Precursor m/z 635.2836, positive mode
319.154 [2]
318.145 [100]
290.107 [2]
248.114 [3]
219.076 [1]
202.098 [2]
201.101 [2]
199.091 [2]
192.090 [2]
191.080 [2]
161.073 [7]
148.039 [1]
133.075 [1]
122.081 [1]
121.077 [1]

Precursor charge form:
[2M+H]+
Which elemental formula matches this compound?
C16H19N3O4
Can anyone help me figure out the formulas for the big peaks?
318.145 C16H20N3O4+
Best-matching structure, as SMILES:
CN1C(=O)COC(C(=O)N2CCOC3CC32)C1c1cccnc1
Instrument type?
Bruker timsTOF Pro 2
Which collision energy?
stepped 20/40/60 eV
Collision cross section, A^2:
249.2
